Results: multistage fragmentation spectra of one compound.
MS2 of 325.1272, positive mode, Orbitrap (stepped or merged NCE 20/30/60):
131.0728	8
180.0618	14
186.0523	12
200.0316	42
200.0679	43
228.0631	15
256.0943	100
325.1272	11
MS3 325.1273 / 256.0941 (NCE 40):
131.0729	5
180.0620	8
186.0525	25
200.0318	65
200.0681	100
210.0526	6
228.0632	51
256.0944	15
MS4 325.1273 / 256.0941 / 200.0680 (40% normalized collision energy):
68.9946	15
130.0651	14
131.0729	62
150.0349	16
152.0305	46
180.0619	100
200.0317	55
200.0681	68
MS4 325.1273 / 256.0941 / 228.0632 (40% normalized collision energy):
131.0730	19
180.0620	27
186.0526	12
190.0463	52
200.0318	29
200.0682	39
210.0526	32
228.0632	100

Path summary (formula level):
C15H16F3N4O+, minus C2H3N3 gives C13H13F3NO+, minus C3H4O gives C10H9F3N+
C15H16F3N4O+, minus C2H3N3 gives C13H13F3NO+, minus C2H4 gives C11H9F3NO+
1. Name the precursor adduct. [M+H]+
2. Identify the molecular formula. C15H15F3N4O
3. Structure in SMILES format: O=C(CCn1ccnn1)N1CCCc2cc(C(F)(F)F)ccc21
